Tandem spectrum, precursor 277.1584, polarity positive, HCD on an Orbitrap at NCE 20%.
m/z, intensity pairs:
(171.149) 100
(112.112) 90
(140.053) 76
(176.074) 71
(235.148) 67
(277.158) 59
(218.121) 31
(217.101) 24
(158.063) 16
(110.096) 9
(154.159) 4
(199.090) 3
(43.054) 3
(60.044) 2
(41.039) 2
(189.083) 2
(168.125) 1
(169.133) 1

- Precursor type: [M+H]+
- Candidate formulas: C10H18F2N6O (+0.4 ppm), C12H21F5O (-0.5 ppm), C12H24N2O3S (+1.3 ppm), C13H17FN6 (+4.5 ppm); 8 CHNOPSFCl formulas within 5 ppm
- State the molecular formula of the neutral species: C12H24N2O3S
- Major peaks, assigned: 235.148 C10H23N2O2S+; 218.121 C10H20NO2S+; 217.101 C9H17N2O2S+; 176.074 C7H14NO2S+; 171.149 C9H19N2O+; 158.063 C7H12NOS+; 140.053 C7H10NS+; 112.112 C7H14N+
- Precursor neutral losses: C2H2O (ketene) to 235.148
- Annotation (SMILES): CCC1CN(S(=O)(=O)C(C)C)CCC1NC(C)=O
